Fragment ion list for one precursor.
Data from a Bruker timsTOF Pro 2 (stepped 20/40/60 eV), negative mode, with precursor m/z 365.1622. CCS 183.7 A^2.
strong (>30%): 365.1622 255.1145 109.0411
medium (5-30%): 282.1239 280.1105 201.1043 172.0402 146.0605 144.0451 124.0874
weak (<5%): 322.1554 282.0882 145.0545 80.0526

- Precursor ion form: [M-H]-
- What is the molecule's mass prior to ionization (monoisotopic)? 366.1692
- Ion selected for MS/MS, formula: C20H21N4O3-
- Peak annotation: 255.1145 C15H15N2O2-; 172.0402 C10H6NO2-; 109.0411 C5H5N2O-
- Give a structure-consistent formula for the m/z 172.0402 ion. C10H6NO2-
- Fragment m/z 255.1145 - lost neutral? C5H6N2O
- Composition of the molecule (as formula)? C20H22N4O3
- Calculate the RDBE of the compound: 12
- Functional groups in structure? amide; lactam; benzene ring; piperidine
- Best-matching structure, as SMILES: O=C1Cc2ccc(CC(=O)N3CCCC(c4noc(C5CC5)n4)C3)cc2N1
- Record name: 6-{2-[3-(5-cyclopropyl-1,2,4-oxadiazol-3-yl)piperidin-1-yl]-2-oxoethyl}-2,3-dihydro-1H-indol-2-one
